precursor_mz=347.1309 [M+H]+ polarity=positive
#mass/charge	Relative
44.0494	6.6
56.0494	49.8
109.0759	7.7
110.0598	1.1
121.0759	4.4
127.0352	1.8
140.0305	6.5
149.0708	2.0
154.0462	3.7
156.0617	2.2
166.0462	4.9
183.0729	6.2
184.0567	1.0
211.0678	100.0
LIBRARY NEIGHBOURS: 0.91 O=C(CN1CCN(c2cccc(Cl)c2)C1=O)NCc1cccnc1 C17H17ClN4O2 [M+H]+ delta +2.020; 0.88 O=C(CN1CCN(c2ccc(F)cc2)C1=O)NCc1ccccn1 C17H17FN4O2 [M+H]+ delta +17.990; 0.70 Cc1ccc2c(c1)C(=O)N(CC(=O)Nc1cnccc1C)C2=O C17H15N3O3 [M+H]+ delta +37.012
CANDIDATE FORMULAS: C14H29Cl2O3P (+1.4 ppm), C17H16F2N4O2 (-1.5 ppm), C12H28ClN2O3PS (-3.0 ppm); 43 CHNOPSFCl formulas within 5 ppm
FORMULA: C17H16F2N4O2
FRAGMENTS: 211.0678 C10H9F2N2O+; 140.0305 C7H4F2N+; 109.0759 C6H9N2+; 56.0494 C3H6N+; 44.0494 C2H6N+
SMILES: Cc1ccnc(NC(=O)CN2CCN(c3ccc(F)c(F)c3)C2=O)c1
INSTRUMENT: Orbitrap ID-X
COLLISION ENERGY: NCE 60%
